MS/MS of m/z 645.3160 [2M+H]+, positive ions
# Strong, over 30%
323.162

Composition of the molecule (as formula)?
C17H18N6O
Give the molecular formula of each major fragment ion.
323.162 C17H19N6O+
Which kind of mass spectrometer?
Bruker timsTOF Pro 2
CE:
20 eV
Collision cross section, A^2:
248.9
